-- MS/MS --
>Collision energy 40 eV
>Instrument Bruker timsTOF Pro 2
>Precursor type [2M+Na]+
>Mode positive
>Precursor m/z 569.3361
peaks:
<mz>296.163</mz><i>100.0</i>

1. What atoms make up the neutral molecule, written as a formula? C17H23NO2
2. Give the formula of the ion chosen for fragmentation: C34H46N2NaO4+
